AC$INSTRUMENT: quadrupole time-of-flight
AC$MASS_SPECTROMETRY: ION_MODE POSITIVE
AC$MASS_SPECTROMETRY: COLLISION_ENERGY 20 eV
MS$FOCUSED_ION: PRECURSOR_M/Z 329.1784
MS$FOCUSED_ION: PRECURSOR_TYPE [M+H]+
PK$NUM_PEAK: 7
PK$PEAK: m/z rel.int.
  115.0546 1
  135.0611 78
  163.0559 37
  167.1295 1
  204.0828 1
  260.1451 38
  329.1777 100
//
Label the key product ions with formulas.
260.1451 C16H19FNO+; 163.0559 C10H8FO+; 135.0611 C9H8F+
The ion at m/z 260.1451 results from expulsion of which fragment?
C2H3N3
Determine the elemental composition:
C18H21FN4O
Total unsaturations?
10
Propose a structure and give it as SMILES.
O=C(N1CCCC(Cn2cncn2)C1)C1(c2ccc(F)cc2)CC1
